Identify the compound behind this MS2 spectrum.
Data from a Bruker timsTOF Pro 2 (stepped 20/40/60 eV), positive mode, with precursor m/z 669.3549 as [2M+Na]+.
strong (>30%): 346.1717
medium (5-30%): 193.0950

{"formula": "C14H24F3N3O2", "groups": "amide, urea, piperidine, trifluoromethyl", "smiles": "CC(C)NC(=O)CC(C)NC(=O)N1CCCC(C(F)(F)F)C1"}
